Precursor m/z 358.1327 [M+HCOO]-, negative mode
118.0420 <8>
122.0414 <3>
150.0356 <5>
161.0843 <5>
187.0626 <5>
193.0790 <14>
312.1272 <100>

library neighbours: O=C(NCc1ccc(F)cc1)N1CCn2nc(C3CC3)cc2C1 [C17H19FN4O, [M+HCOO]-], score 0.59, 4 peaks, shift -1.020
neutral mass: 313.1339
formula: C16H16FN5O
fragments: 312.1272 C16H15FN5O-, 193.0790 C10H10FN2O-, 187.0626 C9H7N4O-
neutral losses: CH2O2 (formic acid from the adduct) to 312.1272
rdbe: 11
smiles: c1cc(CNC(=O)NC(C)c2nnc3ccccn23)ccc1F
name: 1-[(4-fluorophenyl)methyl]-3-(1-{[1,2,4]triazolo[4,3-a]pyridin-3-yl}ethyl)urea
instrument: Bruker timsTOF Pro 2
collision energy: 20 eV
ccs: 181.1
